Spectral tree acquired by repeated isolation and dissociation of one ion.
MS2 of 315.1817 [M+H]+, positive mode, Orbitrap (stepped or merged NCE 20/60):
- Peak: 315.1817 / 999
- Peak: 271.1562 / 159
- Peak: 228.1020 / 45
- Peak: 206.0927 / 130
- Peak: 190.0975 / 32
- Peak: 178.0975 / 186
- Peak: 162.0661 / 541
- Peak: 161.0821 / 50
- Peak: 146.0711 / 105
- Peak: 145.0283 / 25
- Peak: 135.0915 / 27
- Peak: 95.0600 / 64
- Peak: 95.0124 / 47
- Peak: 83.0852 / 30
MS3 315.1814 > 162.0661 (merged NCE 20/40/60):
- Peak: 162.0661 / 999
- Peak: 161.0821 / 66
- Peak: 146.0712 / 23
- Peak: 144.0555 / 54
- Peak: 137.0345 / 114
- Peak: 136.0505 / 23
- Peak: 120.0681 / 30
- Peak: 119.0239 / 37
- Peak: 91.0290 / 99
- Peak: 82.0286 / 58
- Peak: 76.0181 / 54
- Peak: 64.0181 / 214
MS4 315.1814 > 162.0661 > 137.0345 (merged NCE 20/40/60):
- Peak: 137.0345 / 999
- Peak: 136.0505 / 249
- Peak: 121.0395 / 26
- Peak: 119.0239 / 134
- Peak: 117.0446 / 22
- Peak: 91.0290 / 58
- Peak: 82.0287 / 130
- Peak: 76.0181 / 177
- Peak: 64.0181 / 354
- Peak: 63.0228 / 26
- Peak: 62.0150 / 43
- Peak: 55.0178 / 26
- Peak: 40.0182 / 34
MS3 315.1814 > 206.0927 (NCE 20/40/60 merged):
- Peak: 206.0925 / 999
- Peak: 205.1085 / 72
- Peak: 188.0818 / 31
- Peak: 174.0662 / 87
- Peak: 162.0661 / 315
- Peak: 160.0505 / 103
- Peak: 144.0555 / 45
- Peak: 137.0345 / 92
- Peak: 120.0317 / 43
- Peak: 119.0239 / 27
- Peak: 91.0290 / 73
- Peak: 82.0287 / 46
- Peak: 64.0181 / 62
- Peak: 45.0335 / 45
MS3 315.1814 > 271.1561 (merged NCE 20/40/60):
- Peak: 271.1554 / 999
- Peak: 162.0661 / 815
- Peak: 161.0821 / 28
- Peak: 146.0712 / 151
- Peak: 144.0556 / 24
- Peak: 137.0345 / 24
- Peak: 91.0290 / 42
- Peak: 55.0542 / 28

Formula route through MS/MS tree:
C17H23N4O2+ -(C2H4O)-> C15H19N4O+
Determine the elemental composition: C17H22N4O2
Any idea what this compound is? 4-[4-(5-CYCLOHEXYL-1,2,4-OXADIAZOL-3-YL)PYRIDIN-2-YL]MORPHOLINE
Annotated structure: c1cc(-c2noc(C3CCCCC3)n2)cc(N2CCOCC2)n1
